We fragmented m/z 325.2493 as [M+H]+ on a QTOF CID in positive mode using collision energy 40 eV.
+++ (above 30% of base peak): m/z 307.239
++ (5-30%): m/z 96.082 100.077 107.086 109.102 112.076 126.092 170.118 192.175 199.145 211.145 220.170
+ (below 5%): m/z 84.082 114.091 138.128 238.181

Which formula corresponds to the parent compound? C18H32N2O3
Molecular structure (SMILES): CC1CCC(O)(CN2CC(C)C(C(=O)N3CCOCC3)C2)CC1
